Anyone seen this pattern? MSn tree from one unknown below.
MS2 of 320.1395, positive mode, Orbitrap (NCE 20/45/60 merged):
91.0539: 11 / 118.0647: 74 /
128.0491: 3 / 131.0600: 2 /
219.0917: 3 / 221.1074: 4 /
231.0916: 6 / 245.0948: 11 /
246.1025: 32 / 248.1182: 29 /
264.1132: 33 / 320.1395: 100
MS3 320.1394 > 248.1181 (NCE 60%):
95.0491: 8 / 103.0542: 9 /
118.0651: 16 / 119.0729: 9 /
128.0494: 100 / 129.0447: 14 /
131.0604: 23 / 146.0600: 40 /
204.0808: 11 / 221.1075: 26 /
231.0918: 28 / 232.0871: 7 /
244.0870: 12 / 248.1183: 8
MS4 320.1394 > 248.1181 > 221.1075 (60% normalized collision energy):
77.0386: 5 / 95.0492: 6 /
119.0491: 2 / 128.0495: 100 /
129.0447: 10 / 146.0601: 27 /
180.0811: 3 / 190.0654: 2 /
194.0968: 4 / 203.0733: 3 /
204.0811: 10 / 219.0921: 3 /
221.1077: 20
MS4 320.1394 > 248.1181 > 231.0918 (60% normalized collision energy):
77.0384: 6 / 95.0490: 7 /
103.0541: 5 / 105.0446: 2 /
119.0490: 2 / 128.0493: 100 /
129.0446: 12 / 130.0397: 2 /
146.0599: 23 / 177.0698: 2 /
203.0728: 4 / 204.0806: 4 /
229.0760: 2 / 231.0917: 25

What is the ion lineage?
C19H18N3O2+ -(C3H4O2)-> C16H14N3+ -(CHN)-> C15H13N2+
C19H18N3O2+ -(C3H4O2)-> C16H14N3+ -(H3N)-> C16H11N2+
What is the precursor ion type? [M+H]+
State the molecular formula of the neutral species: C19H17N3O2
Please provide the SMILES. CCOC(=O)c1nc(N2CCc3ccccc32)c2ccccc2n1
